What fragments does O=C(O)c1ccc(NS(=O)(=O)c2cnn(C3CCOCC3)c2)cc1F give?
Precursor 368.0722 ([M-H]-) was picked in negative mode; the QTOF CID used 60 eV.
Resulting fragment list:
**30-100%** 88.0195 [C6H2N-], 89.0272 [C6H3N-], 109.0338, 128.0385, 151.0880 [C8H11N2O-]
**5-30%** 67.0299 [C3H3N2-], 93.0461 [C5H5N2-], 108.0254 [C6H3FN-], 110.0418 [C6H5FN-], 121.0775 [C7H9N2-], 129.9852, 148.0442, 153.0231, 183.9874 [C7H3FNO2S-], 210.9977, 220.0199, 240.0252 [C9H7FN3O2S-]
**0-5%** 90.0346 [C6H4N-], 215.0495 [C8H11N2O3S-], 254.9879
